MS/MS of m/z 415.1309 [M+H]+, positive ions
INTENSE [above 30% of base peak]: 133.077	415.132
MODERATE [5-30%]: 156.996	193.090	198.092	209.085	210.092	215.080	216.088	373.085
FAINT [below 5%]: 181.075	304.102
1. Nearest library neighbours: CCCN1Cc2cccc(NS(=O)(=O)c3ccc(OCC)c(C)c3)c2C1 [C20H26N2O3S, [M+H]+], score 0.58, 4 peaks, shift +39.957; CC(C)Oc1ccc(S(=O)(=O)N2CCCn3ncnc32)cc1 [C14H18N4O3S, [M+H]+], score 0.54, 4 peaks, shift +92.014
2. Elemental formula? C19H21F3N2O3S
3. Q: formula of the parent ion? C19H22F3N2O3S+
4. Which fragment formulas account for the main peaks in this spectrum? 373.085 C16H16F3N2O3S+, 304.102 C16H18NO3S+, 215.080 C10H10F3N2+, 156.996 C6H5O3S+
5. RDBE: 9
6. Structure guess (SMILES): CC(C)Oc1ccc(S(=O)(=O)Nc2cccc3c2CN(CC(F)(F)F)C3)cc1
7. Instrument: Bruker timsTOF Pro 2
8. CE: 20/40/60 eV combined
9. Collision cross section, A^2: 199.4
